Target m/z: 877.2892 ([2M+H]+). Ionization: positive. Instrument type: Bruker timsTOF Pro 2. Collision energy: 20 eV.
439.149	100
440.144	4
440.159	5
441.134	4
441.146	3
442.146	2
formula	C19H26N4O4S2
